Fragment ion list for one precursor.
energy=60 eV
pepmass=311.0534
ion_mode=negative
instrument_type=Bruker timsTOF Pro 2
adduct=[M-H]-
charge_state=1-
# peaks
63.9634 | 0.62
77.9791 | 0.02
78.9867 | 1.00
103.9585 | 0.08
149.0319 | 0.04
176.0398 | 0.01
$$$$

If [M-H]- is correct, the neutral compound is 311.0534 + 1.0073 = 312.0607 Da.
Q: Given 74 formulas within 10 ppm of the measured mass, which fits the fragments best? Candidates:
C13H16N2O3S2 +1.4 ppm, 100%
C10H17FN2O4S2 -2.2 ppm, 100%
C11H21O4PS2 -3.9 ppm, 97%
C9H15F2N4O2PS -4.7 ppm, 100%
C10H14F2N2O5S +4.9 ppm, 100%
Rather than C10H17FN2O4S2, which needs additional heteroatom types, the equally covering C13H16N2O3S2 is selected (+1.4 ppm, RDBE 7).
Peak-by-peak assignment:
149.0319 C8H7NS-, loss of C5H8NO3S
103.9585 C2O3S-, loss of C11H15N2S
78.9867 CH3O2S-, loss of C12H12N2OS
63.9634 O2S-, loss of C13H15N2OS
Bond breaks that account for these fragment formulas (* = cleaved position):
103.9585 *C(=O)CS(*)(=O)=O
The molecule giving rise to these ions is s1c(NC(=O)CS(=O)(=O)CC)nc2c(C)ccc(C)c12 (C13H16N2O3S2).
